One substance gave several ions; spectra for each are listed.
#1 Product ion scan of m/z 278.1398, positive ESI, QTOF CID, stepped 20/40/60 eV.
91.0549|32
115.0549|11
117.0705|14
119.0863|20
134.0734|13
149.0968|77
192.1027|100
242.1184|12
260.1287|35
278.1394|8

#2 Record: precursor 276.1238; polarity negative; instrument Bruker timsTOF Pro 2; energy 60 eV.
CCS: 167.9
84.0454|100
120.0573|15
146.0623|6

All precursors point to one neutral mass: 277.1325 from 278.1398 as [M+H]+, 277.1311 from 276.1238 as [M-H]-.
1. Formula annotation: C15H19NO4
2. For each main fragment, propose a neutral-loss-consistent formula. from the [M+H]+ precursor, 260.1287 C15H18NO3+, 192.1027 C11H14NO2+, 149.0968 C10H13O+, 119.0863 C9H11+, 91.0549 C7H7+
3. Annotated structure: COc1cc(CCNC(=O)C2(C(=O)O)CC2)ccc1C
